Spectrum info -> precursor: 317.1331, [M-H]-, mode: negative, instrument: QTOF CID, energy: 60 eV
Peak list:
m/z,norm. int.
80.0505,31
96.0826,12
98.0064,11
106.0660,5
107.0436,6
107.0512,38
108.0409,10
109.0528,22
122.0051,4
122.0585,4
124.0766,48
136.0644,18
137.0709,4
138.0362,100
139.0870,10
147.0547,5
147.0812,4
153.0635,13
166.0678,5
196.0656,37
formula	C17H22N2O2S
smiles	Cc1cnc(C(C)NC(=O)C(C)(C)Cc2ccc(O)cc2)s1
